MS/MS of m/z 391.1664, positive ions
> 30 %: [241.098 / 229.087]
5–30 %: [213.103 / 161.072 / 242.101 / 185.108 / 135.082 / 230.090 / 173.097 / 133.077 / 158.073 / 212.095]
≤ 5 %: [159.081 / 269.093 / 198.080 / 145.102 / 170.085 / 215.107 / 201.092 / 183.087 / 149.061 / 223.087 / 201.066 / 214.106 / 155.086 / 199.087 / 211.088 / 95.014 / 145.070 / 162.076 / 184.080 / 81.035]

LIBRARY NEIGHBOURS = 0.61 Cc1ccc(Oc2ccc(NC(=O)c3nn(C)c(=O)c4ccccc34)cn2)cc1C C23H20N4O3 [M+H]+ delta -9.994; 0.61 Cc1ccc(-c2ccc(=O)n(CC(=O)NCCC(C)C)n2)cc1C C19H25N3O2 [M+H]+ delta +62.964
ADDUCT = [M+H]+
FORMULA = C23H22N2O4
GROUPS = amide; lactam; benzene ring; furan
SMILES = Cc1ccc(OCc2ccc(C(=O)N3CC(=O)N(C)c4ccccc43)o2)c(C)c1
INSTRUMENT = Bruker timsTOF Pro 2
COLLISION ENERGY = 40 eV
CCS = 195.0
